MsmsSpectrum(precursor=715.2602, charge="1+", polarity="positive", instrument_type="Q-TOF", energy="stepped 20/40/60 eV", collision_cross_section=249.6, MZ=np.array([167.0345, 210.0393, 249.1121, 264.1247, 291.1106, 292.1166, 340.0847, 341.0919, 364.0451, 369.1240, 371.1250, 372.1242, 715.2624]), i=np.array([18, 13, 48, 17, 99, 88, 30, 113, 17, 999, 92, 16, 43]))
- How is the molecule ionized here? [2M+Na]+
- What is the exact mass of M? 346.1351
- Neutral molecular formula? C18H22N2O3S
- Exercise: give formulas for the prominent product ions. 369.1240 C18H22N2NaO3S+, 291.1106 C16H16N2NaO2+
- Assigned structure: CCS(=O)C1CCCCC1NC(=O)c1cc2ccccc2c(=O)[nH]1
- Library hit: N-[2-(ethanesulfinyl)cyclohexyl]-1-oxo-1,2-dihydroisoquinoline-3-carboxamide
